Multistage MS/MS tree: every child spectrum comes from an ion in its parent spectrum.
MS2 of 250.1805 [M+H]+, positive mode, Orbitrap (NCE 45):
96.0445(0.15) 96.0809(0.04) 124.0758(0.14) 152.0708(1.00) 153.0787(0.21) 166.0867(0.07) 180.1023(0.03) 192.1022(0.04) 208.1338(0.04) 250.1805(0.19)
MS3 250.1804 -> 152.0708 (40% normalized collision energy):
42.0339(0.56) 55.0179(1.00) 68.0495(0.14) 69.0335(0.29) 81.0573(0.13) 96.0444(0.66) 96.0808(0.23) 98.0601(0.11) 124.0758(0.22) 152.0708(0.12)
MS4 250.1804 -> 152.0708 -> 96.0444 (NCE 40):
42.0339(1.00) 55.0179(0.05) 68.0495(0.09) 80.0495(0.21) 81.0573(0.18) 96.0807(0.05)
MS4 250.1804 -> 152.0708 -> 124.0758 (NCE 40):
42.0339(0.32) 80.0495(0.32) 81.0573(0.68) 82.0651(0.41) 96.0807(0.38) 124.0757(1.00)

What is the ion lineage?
C15H24NO2+ -(C7H14)-> C8H10NO2+ -(C3H4O)-> C5H6NO+
C15H24NO2+ -(C7H14)-> C8H10NO2+ -(CO)-> C7H10NO+
Give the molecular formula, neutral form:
C15H23NO2
SMILES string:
C(C)(C)=CCc1[nH]c(O)c(C)c(=O)c1CCCC
